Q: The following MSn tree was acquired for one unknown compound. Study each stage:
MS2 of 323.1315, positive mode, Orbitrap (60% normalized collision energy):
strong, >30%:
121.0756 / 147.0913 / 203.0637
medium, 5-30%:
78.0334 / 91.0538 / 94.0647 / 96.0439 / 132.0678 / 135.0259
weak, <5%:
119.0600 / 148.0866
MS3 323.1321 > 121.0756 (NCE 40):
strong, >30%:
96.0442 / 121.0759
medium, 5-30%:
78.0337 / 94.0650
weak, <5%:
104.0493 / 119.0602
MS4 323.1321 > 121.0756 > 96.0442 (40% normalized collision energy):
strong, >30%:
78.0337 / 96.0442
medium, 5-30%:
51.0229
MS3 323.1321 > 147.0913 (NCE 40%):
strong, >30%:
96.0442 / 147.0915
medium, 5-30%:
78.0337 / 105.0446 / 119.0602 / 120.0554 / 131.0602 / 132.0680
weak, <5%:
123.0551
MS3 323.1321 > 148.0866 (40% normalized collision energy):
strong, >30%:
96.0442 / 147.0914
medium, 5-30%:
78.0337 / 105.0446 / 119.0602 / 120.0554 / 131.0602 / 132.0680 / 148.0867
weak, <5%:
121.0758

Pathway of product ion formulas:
C18H19N4S+ -(C11H10N2S)-> C7H9N2+
C18H19N4S+ -(C9H8N2S)-> C9H11N2+
C18H19N4S+ -(C10H9NS)-> C8H10N3+
Question: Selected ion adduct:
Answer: [M+H]+
Question: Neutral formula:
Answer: C18H18N4S
Question: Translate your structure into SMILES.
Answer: c1ccc(-c2csc(N3CCN(c4ccccn4)CC3)n2)cc1
